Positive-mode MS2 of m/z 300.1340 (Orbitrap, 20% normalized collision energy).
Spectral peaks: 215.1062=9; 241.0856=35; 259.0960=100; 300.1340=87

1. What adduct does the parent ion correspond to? [M+H]+
2. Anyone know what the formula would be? C11H18ClN7O
3. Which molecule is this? EIPA
4. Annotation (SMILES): CCN(c1nc(N)c(C(=O)N=C(N)N)nc1Cl)C(C)C
